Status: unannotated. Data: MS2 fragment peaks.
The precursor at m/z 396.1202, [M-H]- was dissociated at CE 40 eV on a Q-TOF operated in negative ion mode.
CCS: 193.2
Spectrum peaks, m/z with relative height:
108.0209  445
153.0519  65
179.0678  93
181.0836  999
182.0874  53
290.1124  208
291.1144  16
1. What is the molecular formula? C18H21F2N3O3S
2. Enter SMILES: CS(=O)(=O)CCn1ccc(NC(=O)C2(c3cc(F)cc(F)c3)CCCC2)n1
